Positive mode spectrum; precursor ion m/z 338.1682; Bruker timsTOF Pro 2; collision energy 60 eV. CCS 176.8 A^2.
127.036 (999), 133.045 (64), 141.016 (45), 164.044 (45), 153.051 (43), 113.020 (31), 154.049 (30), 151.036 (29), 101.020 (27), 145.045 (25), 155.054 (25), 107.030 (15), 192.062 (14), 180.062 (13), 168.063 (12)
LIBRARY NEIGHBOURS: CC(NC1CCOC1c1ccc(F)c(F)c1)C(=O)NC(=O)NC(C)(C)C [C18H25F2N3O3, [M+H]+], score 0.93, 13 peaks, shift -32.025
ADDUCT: [M+H]+
NEUTRAL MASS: 337.1602
FORMULA: C17H21F2N3O2
FRAGMENTS: 153.051 C9H7F2+; 141.016 C7H3F2O+; 127.036 C7H5F2+
GROUPS: amide, secondary amine, nitrile, benzene ring, aryl fluoride
SMILES: CC(NC1CCOC1c1ccc(F)c(F)c1)C(=O)N(C)CCC#N
